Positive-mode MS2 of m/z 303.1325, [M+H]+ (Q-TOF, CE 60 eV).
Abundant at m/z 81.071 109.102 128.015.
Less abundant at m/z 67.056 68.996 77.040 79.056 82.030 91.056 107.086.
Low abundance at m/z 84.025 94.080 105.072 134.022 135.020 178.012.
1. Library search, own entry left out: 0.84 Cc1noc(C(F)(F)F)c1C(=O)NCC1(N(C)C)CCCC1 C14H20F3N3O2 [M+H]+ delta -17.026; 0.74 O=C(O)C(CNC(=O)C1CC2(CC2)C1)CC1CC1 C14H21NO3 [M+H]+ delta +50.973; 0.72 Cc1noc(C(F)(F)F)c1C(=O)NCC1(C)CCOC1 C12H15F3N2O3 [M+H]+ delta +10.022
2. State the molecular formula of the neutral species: C14H17F3N2O2
3. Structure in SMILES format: Cc1noc(C(F)(F)F)c1C(=O)NCC1(C2CC2)CCC1
